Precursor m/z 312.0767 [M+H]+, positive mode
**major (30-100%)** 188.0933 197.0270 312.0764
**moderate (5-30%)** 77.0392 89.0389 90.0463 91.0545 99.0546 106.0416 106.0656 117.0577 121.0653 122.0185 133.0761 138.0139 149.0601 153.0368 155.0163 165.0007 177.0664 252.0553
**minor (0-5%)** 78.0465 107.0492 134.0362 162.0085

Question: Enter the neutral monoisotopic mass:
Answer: 311.0688
Question: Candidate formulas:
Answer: C11H13N5O4S (+1.9 ppm), C9H16ClFN5O2P (-6.4 ppm), C17H8F3N3 (+7.7 ppm); 61 CHNOPSFCl formulas within 10 ppm
Question: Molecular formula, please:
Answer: C11H13N5O4S
Question: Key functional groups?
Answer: ester, methoxy, sulfonamide, benzene ring
Question: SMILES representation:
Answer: COC(=O)Cc1ccc(S(=O)(=O)Nc2nnn(C)n2)cc1
Question: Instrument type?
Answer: Bruker timsTOF Pro 2
Question: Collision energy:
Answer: 20/40/60 eV combined
Question: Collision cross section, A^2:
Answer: 172.9
